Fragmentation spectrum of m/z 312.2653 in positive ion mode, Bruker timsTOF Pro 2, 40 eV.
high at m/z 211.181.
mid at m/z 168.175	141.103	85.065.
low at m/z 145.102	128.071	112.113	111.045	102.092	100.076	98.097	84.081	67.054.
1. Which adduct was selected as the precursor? [M+H]+
2. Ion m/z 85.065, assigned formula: C5H9O+
3. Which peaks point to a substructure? 84.081 = tetrahydropyridinium (piperidine type)
4. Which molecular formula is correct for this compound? C17H33N3O2
5. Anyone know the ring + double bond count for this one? 3
6. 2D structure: CC(C)CCN1CCC(CNC(=O)N2CCCC2CO)CC1
